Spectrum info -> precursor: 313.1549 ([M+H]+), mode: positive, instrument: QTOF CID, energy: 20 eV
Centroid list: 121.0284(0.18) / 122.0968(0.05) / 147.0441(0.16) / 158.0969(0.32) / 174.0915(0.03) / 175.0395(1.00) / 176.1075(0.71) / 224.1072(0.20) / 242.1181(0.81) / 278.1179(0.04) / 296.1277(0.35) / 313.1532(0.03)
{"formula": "C18H20N2O3", "fragments": "242.1181 C15H16NO2+, 176.1075 C11H14NO+, 175.0395 C10H7O3+", "rdbe": "10", "smiles": "CCc1ccccc1NC(=O)CCOc1ccccc1C(N)=O"}
